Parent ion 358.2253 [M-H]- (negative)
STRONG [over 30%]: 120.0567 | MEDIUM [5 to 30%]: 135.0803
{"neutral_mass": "359.2321", "candidate_formulas": "C11H31ClFN9O (+0.5 ppm), C19H29N5O2 (+1.3 ppm), C18H33NO6 (+5.0 ppm); 20 CHNOPSFCl formulas within 10 ppm", "formula": "C19H29N5O2", "groups": "amide, urea, pyridine, piperidine", "smiles": "CCN(CC)c1ccc(NC(=O)NC2CCN(C(=O)C3CC3)CC2)cn1", "instrument": "Bruker timsTOF Pro 2", "collision_energy": "60 eV", "ccs": "206.8"}
